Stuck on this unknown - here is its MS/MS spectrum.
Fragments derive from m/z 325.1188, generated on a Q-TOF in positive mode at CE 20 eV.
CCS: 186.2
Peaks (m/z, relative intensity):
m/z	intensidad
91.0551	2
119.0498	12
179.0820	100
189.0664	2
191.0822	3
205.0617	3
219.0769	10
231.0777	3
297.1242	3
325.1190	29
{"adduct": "[M+H]+", "neutral_mass": "324.1110", "formula": "C18H16N2O4", "groups": "amide, carbamate, benzene ring", "smiles": "O=C(Nc1cccc(N2CCOC2=O)c1)C1Cc2ccccc2O1"}
